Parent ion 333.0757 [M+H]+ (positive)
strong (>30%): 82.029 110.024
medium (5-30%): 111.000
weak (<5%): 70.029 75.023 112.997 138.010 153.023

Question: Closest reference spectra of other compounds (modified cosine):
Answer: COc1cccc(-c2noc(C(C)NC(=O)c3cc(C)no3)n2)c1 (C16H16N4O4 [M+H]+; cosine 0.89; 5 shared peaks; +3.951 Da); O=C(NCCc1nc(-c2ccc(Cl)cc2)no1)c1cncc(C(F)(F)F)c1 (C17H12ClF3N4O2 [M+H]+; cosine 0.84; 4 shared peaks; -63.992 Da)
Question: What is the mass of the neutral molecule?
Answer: 332.0676
Question: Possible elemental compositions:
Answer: C20H12O5 (-0.2 ppm), C9H16F3N4O2PS (+0.2 ppm), C15H13ClN4O3 (+2.4 ppm); 99 CHNOPSFCl formulas within 10 ppm
Question: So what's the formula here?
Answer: C15H13ClN4O3
Question: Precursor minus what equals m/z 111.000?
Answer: C9H10N4O3
Question: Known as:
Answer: N-{1-[3-(4-chlorophenyl)-1,2,4-oxadiazol-5-yl]ethyl}-3-methyl-1,2-oxazole-5-carboxamide
Question: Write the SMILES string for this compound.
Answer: Cc1cc(C(=O)NC(C)c2nc(-c3ccc(Cl)cc3)no2)on1
Question: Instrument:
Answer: Bruker timsTOF Pro 2
Question: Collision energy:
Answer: 60 eV
Question: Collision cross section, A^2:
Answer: 179.4
